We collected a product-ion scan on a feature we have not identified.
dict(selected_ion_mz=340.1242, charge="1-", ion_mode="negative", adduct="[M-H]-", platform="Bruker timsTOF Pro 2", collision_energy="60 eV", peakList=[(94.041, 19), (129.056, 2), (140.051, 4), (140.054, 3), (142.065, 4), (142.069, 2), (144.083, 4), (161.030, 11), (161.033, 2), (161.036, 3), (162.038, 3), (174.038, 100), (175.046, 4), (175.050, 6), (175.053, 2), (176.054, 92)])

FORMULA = C17H19N5OS
SMILES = Cc1cc(C)c2c(C)c(C(=O)NCCNc3cnccn3)sc2n1
NAME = 3,4,6-trimethyl-N-{2-[(pyrazin-2-yl)amino]ethyl}thieno[2,3-b]pyridine-2-carboxamide
